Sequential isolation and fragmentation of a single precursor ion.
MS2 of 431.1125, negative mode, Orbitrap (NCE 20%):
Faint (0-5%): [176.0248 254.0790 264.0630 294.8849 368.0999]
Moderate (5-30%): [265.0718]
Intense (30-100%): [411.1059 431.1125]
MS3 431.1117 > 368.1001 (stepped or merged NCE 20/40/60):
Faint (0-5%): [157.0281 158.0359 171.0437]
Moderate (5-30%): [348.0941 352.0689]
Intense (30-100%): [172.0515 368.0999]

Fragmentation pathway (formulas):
C21H15F4N4O2- -(CH2FNO)-> C20H13F3N3O-
Q: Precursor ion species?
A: [M-H]-
Q: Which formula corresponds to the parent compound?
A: C21H16F4N4O2
Q: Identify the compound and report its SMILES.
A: CC1=C(C(=O)Nc2cc3cn[nH]c3cc2F)C(c2ccc(C(F)(F)F)cc2)CC(=O)N1
